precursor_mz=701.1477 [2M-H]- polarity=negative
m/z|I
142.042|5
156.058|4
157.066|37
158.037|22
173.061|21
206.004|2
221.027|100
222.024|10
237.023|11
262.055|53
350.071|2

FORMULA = C16H17NO6S
FRAGMENTS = 262.055 C13H12NO3S-, 221.027 C11H9O3S-, 157.066 C11H9O-
SMILES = O(C)c1ccc(S(=O)(=O)N2CCOCC2C(=O)O)c2ccccc12
NAME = 4-[(4-methoxynaphthalen-1-yl)sulfonyl]morpholine-3-carboxylic acid
INSTRUMENT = Bruker timsTOF Pro 2
COLLISION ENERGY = 60 eV
CCS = 239.4
